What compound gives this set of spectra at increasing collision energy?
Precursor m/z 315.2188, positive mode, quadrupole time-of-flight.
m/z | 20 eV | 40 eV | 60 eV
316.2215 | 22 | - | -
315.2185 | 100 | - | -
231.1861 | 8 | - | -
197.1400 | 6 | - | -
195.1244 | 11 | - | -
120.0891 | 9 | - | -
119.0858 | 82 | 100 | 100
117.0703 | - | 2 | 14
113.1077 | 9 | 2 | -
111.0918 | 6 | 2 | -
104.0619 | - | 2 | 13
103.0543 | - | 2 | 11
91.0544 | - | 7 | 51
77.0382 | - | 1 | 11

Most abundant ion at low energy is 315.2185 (C18H27N4O+); at high energy it is 119.0858 (C9H11+).
ADDUCT	[M+H]+
FORMULA	C18H26N4O
SMILES	Cc1ccc(CN2CCCN(Cc3noc(C)n3)CC2)c(C)c1
